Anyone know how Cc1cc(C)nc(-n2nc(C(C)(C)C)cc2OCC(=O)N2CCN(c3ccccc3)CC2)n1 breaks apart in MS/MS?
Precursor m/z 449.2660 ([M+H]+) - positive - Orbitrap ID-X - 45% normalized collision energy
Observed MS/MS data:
INTENSE, 30-100% at m/z 106.0650 [C7H8N+],132.0806 [C9H10N+],160.0755 [C10H10NO+],160.0995 [C10H12N2+],161.1072 [C10H13N2+],204.1006 [C10H12N4O+],246.1474,259.1554 [C14H19N4O+].
